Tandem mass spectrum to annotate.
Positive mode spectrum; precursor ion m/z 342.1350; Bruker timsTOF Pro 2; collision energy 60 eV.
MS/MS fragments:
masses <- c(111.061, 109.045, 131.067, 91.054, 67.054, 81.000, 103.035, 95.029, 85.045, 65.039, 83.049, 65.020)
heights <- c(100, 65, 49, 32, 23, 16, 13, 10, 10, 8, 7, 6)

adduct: [M+H]+
formula: C14H22F3NO3S
smiles: C(F)(F)(F)C1CCCCC1NC(=O)CC1(CS(C)(=O)=O)CC1
